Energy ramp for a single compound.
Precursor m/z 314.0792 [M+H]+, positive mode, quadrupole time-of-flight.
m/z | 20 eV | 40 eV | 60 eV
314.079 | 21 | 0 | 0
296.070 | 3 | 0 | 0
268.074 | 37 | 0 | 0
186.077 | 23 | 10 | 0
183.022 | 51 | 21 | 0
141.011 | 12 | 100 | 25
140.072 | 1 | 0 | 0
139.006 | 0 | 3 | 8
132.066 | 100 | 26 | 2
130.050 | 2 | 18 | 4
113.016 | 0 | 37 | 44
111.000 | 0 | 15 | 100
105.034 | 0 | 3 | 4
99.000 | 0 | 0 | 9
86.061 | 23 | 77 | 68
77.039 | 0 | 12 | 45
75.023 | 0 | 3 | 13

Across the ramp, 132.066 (C5H10NO3+) is the base peak at the low end and 111.000 (C6H4Cl+) at the high end.
Identify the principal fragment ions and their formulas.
268.074 C13H15ClNO3+; 186.077 C8H12NO4+; 183.022 C9H8ClO2+; 141.011 C7H6ClO+; 132.066 C5H10NO3+; 130.050 C5H8NO3+; 113.016 C6H6Cl+; 111.000 C6H4Cl+
Which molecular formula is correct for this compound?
C14H16ClNO5
SMILES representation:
O=C(O)C1COCCN1C(=O)CCOc1ccccc1Cl
